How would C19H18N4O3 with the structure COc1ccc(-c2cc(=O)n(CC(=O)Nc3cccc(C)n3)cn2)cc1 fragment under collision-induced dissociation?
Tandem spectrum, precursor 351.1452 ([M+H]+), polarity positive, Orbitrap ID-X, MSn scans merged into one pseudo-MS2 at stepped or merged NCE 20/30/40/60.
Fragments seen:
+++, 30-100%: 55.018	65.038	109.076	243.076
++, 5-30%: 92.049	110.060	121.065	149.071	203.081	215.081	233.092	351.145
